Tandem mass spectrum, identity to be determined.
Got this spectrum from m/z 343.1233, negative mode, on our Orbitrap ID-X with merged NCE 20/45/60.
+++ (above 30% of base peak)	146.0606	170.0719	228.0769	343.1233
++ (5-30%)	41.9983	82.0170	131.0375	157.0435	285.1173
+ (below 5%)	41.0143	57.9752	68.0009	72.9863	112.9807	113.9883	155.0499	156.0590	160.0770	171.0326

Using [M-H]-, the arithmetic 343.1233 + 1.0073 gives 344.1306 Da for M.
There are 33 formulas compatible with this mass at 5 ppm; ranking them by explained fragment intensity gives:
C17H20N4O2S -0.4 ppm, 99%
C10H17FN10OS +4.1 ppm, 99%
C12H21ClN8S +2.1 ppm, 91%
Candidate C17H20N4O2S preferred (-0.4 ppm, RDBE 10); candidates such as C10H17FN10OS achieve the same coverage only with more heteroatom kinds.
Peak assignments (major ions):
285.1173 C15H17N4S-, loss of C2H2O2
156.0590 C6H10N3S-, loss of C11H9NO2
146.0606 C9H8NO-, loss of C8H11N3OS
131.0375 C8H5NO-, loss of C9H14N3OS
41.9983 CNO-, loss of C16H19N3OS; cyanate
Rough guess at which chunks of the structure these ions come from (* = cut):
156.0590 *Nc1nnc(CC(C)C)s1
146.0606 *Oc1cccc2c1ccn2C
131.0375 *Oc1cccc2c1ccn2*
Spectrum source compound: CC(C)Cc1nnc(NC(=O)COc2cccc3c2ccn3C)s1, C17H20N4O2S.
